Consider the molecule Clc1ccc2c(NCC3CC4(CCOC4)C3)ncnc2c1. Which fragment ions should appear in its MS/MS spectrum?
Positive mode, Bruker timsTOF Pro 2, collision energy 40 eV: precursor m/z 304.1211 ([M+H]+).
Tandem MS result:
Peak m/z & height & ion \\
79.0551 & 3 & C6H7+ \\
95.0860 & 6 & C7H11+ \\
163.0064 & 17 & C8H4ClN2+ \\
180.0329 & 100 & C8H7ClN3+ \\
192.0331 & 3 & C9H7ClN3+ \\
220.0643 & 5 & C11H11ClN3+ \\
304.1215 & 6 & C16H19ClN3O+ \\
Ion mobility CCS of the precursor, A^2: 177.4
